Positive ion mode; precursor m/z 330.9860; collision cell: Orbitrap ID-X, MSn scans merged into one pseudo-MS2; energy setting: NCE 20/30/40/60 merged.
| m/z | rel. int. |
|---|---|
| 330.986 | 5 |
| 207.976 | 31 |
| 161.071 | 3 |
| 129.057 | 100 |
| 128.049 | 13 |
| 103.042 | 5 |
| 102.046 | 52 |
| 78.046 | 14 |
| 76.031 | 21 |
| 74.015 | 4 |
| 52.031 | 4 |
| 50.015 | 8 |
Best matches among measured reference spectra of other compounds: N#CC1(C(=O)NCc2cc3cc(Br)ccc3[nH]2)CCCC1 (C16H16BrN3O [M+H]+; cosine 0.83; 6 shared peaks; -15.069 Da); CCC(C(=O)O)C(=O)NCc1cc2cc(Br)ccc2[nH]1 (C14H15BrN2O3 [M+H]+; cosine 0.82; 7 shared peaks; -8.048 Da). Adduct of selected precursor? [M+H]+. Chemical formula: C10H11BrN4O2S. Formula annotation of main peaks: 78.046 C6H6+, 76.031 C6H4+, 74.015 C6H2+. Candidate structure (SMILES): CS(=O)(=O)NCc1cn(-c2ccccc2Br)nn1.
